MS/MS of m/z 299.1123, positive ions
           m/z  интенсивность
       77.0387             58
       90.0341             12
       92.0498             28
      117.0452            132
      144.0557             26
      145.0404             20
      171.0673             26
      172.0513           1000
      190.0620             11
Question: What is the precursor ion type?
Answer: [M+H]+
Question: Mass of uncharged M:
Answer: 298.1041
Question: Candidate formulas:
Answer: C10H23ClN4S2 (-0.8 ppm), C13H13F3N4O (+2.9 ppm), C14H22Cl2F2 (-5.5 ppm), C9H20FN4O2PS (+7.3 ppm); 38 CHNOPSFCl formulas within 10 ppm
Question: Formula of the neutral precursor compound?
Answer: C13H13F3N4O
Question: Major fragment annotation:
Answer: 172.0513 C9H6N3O+; 77.0387 C6H5+
Question: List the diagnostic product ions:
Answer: 77.0387 = phenyl
Question: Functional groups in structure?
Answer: amide; benzene ring; trifluoromethyl
Question: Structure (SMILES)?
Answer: C(C)C(NC(=O)c1ncn(-c2ccccc2)n1)C(F)(F)F
Question: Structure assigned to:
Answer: 1-phenyl-N-(1,1,1-trifluorobutan-2-yl)-1H-1,2,4-triazole-3-carboxamide
Question: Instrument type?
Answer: Bruker timsTOF Pro 2
Question: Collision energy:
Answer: 40 eV
Question: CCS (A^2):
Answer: 169.1
